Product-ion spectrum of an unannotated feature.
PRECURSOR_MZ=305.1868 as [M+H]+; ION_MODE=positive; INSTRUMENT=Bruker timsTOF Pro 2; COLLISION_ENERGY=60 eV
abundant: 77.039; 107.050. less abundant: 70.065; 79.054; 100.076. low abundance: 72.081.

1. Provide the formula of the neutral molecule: C17H24N2O3
2. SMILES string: CN1CCOC(C(=O)N(Cc2ccc(O)cc2)CC2CC2)C1
3. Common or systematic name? N-(cyclopropylmethyl)-N-[(4-hydroxyphenyl)methyl]-4-methylmorpholine-2-carboxamide
